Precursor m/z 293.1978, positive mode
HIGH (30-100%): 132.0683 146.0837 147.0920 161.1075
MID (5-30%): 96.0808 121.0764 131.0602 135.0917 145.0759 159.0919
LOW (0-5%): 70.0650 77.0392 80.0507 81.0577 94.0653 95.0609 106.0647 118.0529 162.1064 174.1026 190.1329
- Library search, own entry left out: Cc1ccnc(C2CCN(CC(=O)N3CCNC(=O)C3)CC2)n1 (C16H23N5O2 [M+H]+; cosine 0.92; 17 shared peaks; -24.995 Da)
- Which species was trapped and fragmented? [M+H]+
- Exact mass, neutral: 292.1899
- Deduce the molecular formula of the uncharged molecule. C15H24N4O2
- Major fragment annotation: 161.1075 C10H13N2+; 147.0920 C9H11N2+; 146.0837 C9H10N2+; 145.0759 C9H9N2+; 132.0683 C8H8N2+; 131.0602 C8H7N2+; 121.0764 C7H9N2+; 96.0808 C6H10N+
- Structural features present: amide; tertiary amine; piperidine; pyrimidine
- Deduced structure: CON(C)C(=O)CCN1CCC(c2nccc(C)n2)CC1
- Which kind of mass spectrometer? Bruker timsTOF Pro 2
- Energy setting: 60 eV
- CCS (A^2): 172.4
